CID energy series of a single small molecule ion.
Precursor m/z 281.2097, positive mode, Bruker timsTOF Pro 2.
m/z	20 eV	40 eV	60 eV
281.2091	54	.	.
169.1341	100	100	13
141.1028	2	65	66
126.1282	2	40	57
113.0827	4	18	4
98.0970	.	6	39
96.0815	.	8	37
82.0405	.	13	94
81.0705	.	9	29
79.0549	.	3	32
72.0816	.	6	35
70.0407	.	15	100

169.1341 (C9H17N2O+) dominates at low energy and 70.0407 (C2H4N3+) at high energy.
Adduct	[M+H]+
Fragments	169.1341 C9H17N2O+, 141.1028 C7H13N2O+, 126.1282 C8H16N+, 113.0827 C4H9N4+, 98.0970 C6H12N+, 96.0815 C6H10N+, 82.0405 C3H4N3+, 81.0705 C6H9+
Formula	C13H24N6O
Smiles	CCN1CCCCC1CNC(=O)N(C)Cc1nnc[nH]1
